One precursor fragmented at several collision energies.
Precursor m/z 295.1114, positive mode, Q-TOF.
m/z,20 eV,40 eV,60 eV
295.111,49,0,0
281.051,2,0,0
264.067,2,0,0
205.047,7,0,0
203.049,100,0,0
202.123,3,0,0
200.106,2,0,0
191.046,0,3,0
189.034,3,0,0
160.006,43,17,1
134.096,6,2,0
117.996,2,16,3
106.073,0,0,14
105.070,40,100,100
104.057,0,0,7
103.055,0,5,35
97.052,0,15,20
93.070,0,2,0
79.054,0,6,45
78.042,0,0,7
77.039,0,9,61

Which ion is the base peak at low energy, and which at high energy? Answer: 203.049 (C7H11N2O3S+) and 105.070 (C8H9+), respectively.
1. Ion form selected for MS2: [M+H]+
2. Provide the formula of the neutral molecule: C14H18N2O3S
3. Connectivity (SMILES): Cc1onc(C)c1S(=O)(=O)N(C)Cc1ccccc1C
